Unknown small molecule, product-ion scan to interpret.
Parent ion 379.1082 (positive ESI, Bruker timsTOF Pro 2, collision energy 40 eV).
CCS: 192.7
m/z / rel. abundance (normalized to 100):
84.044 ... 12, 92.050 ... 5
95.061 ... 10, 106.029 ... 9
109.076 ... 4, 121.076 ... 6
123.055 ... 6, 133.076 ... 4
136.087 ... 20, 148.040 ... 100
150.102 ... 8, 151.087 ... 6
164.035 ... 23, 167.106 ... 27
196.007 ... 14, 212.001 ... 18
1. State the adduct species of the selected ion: [M+H]+
2. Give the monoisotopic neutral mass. 378.0998
3. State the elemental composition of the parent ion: C16H19N4O5S+
4. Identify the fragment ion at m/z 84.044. C4H6NO+
5. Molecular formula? C16H18N4O5S
6. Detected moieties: lactam; sulfonamide; benzene ring; pyrazole
7. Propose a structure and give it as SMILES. Cn1cc(C2OCCC2NS(=O)(=O)c2ccc3c(c2)NC(=O)CO3)cn1
